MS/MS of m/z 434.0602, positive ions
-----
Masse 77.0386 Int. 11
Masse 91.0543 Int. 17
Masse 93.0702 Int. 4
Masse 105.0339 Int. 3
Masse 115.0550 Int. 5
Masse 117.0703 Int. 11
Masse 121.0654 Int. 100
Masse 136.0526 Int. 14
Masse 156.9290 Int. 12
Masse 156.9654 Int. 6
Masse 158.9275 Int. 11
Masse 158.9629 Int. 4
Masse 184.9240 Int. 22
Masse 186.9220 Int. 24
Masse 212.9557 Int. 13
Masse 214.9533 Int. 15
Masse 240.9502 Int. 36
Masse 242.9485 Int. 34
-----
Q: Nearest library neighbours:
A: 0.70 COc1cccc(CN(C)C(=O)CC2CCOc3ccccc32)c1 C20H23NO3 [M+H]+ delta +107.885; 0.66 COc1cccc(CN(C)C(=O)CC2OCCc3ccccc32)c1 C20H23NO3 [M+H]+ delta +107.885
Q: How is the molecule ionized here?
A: [M+H]+
Q: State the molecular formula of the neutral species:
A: C20H20BrNO5
Q: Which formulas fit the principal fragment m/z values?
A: 240.9502 C9H6BrO3+, 212.9557 C8H6BrO2+, 184.9240 C6H2BrO2+, 156.9290 C5H2BrO+, 136.0526 C8H8O2+, 121.0654 C8H9O+, 117.0703 C9H9+, 91.0543 C7H7+
Q: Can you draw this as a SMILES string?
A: COC(=O)C(C)C(NC(=O)c1cc(Br)c2c(c1)OCCO2)c1ccccc1
Q: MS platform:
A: Bruker timsTOF Pro 2
Q: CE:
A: 60 eV
Q: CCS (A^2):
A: 194.1
